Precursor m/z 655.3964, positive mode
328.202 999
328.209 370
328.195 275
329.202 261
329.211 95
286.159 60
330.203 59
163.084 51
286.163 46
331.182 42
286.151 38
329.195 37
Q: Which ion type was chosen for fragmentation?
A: [2M+H]+
Q: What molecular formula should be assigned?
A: C19H25N3O2
Q: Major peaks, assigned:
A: 328.202 C19H26N3O2+
Q: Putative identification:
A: 3-{[3-(propan-2-yloxy)phenyl]methyl}-1-[1-(pyridin-4-yl)propyl]urea
Q: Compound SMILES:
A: CCC(NC(=O)NCc1cccc(OC(C)C)c1)c1ccncc1
Q: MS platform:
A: Bruker timsTOF Pro 2
Q: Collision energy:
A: 40 eV
